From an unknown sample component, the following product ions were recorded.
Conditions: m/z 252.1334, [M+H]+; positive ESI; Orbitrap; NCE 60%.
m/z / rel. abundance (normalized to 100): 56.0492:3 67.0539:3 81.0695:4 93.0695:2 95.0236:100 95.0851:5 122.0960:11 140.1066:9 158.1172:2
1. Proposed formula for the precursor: C12H18N3O3+
2. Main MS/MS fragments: 140.1066 C8H14NO+; 122.0960 C8H12N+; 95.0236 C4H3N2O+
3. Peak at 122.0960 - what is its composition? C8H12N+
4. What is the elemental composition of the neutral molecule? C12H17N3O3
5. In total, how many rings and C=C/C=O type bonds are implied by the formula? 6
6. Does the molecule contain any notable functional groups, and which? carboxylic acid; amide; piperidine; pyrazole
7. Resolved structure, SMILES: O=C(O)CCC1CCN(C(=O)c2cn[nH]c2)CC1
